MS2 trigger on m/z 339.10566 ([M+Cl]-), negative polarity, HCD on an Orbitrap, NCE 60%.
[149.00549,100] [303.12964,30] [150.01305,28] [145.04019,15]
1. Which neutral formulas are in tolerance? C7H22ClFN8S (+0.6 ppm), C15H26ClO2P (+1.2 ppm), C15H20N4OS (+1.6 ppm), C20H17FN2 (-4.3 ppm); 15 CHNOPSFCl formulas within 5 ppm
2. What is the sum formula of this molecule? C15H20N4OS
3. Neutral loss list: ClH (hydrogen chloride) to 303.12964
4. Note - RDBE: 8
5. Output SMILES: c1cc2sc(NC3CCN(C4CCOCC4)C3)nc2cn1
